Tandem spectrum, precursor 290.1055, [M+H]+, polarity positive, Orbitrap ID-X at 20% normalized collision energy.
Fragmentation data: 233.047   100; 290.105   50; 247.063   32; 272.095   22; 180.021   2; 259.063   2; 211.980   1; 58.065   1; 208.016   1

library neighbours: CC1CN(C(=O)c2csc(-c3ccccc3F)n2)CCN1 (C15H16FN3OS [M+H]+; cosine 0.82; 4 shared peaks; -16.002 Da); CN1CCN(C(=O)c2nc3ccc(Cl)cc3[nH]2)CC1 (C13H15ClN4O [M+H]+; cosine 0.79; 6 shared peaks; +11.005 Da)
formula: C15H16ClN3O
precursor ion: C15H17ClN3O+
fragments: 272.095 C15H15ClN3+, 247.063 C13H12ClN2O+, 233.047 C12H10ClN2O+
neutral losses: H2O (water) to 272.095
smiles: CN1CCN(C(=O)c2cc(Cl)c3ccccc3n2)CC1
